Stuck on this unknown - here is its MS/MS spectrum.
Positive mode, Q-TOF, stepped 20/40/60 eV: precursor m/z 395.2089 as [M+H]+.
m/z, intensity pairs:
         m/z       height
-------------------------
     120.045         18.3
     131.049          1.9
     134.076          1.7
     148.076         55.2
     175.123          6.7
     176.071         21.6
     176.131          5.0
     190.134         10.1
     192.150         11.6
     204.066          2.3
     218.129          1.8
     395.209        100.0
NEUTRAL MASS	394.2005
PRECURSOR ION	C22H27N4O3+
FRAGMENTS	192.150 C11H18N3+, 190.134 C11H16N3+, 176.131 C11H16N2+, 176.071 C10H10NO2+, 175.123 C11H15N2+, 148.076 C9H10NO+, 120.045 C7H6NO+
FORMULA	C22H26N4O3
RDBE	12
GROUPS	amide; lactam; aniline nitrogen; benzene ring; pyridine; piperidine
SMILES	CC1Oc2ccccc2N(CC(=O)NCc2ccnc(N3CCCCC3)c2)C1=O
